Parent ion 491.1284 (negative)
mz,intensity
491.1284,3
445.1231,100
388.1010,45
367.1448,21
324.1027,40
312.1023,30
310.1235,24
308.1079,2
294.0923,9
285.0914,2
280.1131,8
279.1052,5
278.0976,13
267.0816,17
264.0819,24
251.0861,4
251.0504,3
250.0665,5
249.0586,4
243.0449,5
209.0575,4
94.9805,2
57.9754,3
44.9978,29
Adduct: [M+HCOO]-
Candidate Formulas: C33H18O2 (-1.1 ppm), C22H23FN2O5S (-2.2 ppm), C16H23ClN6O7 (-3.3 ppm); 148 CHNOPSFCl formulas within 5 ppm
Formula: C22H23FN2O5S
Fragments: 445.1231 C22H22FN2O5S-, 367.1448 C21H20FN2O3-
Neutral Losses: CH2O2 (formic acid from the adduct) to 445.1231
Groups: amide, alcohol, aniline nitrogen, sulfonamide, benzene ring, furan, aryl fluoride
Name: Nesbuvir
Smiles: c1(F)ccc(-c2oc3cc(N(CCO)S(C)(=O)=O)c(C4CC4)cc3c2C(=O)NC)cc1
Instrument: Orbitrap ID-X, MSn scans merged into one pseudo-MS2
Collision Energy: stepped or merged NCE 15/20/40/60
